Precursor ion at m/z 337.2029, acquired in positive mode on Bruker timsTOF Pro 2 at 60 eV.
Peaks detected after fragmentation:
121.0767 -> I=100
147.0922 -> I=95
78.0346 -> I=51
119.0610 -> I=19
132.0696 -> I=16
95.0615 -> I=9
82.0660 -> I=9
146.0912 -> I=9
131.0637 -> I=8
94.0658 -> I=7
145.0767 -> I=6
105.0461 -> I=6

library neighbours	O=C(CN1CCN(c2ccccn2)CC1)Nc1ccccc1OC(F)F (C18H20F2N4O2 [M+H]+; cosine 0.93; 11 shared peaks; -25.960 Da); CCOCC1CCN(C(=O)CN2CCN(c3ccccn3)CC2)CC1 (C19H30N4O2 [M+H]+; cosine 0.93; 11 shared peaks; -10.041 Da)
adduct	[M+H]+
candidate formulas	C20H24N4O (+1.8 ppm), C14H26F2N4O3 (-5.0 ppm), C19H28O5 (+5.8 ppm); 26 CHNOPSFCl formulas within 10 ppm
formula	C20H24N4O
fragments	147.0922 C9H11N2+, 132.0696 C8H8N2+, 121.0767 C7H9N2+, 119.0610 C7H7N2+, 95.0615 C5H7N2+, 94.0658 C6H8N+, 82.0660 C5H8N+, 78.0346 C5H4N+
rdbe	11
smiles	O=C(CN1CCN(c2ccccn2)CC1)N1CCCc2ccccc21
